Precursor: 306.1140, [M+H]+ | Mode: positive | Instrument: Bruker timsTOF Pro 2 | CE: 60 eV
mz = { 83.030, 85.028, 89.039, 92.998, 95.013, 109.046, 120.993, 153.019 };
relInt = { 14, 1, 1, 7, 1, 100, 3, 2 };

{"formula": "C16H16FNO4", "diagnostic_ions": "109.046 = fluorobenzyl", "groups": "ester; amide; methoxy; benzene ring; furan; aryl fluoride", "smiles": "COC(=O)c1coc(C(=O)NC(C)Cc2ccc(F)cc2)c1", "name": "methyl 5-{[1-(4-fluorophenyl)propan-2-yl]carbamoyl}furan-3-carboxylate"}
